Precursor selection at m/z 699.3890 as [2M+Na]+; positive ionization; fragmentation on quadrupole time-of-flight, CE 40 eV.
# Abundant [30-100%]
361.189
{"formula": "C21H26N2O2", "precursor_ion": "C42H52N4NaO4+", "fragments": "361.189 C21H26N2NaO2+"}
